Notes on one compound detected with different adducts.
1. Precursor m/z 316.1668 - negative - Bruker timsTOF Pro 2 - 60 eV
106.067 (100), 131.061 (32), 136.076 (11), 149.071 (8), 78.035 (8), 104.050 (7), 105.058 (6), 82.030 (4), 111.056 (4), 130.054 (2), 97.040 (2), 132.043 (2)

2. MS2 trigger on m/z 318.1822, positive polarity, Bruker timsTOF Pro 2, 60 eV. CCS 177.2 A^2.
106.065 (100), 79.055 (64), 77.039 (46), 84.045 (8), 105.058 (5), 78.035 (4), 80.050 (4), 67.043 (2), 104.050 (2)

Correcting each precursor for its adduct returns 317.1741 from 316.1668 as [M-H]-, 317.1749 from 318.1822 as [M+H]+.
Formula: C17H23N3O3
Fragments: from the [M-H]- precursor, 149.071 C8H9N2O-, 136.076 C8H10NO-, 131.061 C8H7N2-, 106.067 C7H8N-, 78.035 C5H4N-
Smiles: O=C1CCC(NC(=O)c2[nH]ccc2C2CC2)C(C2CCCO2)N1
Name: 3-cyclopropyl-N-[(2S,3S)-6-oxo-2-(oxolan-2-yl)piperidin-3-yl]-1H-pyrrole-2-carboxamide
